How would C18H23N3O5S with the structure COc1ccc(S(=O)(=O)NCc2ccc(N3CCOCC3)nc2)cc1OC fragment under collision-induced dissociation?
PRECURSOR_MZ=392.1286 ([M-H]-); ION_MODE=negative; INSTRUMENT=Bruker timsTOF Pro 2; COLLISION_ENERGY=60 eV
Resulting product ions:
63.9622/10 [O2S-]
107.0133/10
108.0220/100
109.0312/23
122.0380/29
124.0166/42
138.0312/8
139.0401/22
